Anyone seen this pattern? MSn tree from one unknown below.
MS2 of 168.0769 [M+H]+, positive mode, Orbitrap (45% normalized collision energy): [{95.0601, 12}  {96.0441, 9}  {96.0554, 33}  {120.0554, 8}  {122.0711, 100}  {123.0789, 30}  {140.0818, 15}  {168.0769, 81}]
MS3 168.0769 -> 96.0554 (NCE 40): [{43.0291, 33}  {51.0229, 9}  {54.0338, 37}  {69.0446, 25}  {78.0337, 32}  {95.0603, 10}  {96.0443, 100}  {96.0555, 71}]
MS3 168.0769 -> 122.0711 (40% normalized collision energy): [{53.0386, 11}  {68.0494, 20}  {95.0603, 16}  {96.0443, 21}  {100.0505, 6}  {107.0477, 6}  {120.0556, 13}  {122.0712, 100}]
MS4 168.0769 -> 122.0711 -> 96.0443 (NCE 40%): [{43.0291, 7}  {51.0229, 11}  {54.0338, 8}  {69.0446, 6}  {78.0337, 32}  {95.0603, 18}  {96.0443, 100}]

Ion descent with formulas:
C7H10N3O2+ -(C3H4O2)-> C4H6N3+
C7H10N3O2+ -(CH2O2)-> C6H8N3+
formula: C7H9N3O2
smiles: O=C(O)C1CCCc2ncnn21
